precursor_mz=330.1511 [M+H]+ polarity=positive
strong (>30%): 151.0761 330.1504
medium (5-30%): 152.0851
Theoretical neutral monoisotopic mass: 329.1427
Suggest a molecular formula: C19H20FNO3
Assign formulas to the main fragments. 152.0851 C9H11FN+
Canonical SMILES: COc1ccc(CC(=O)N2CCCc3ccc(F)cc32)c(OC)c1
Q: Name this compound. 2-(2,4-dimethoxyphenyl)-1-(7-fluoro-1,2,3,4-tetrahydroquinolin-1-yl)ethan-1-one
Instrument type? Bruker timsTOF Pro 2
Collision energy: 20 eV
Collision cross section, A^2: 175.0
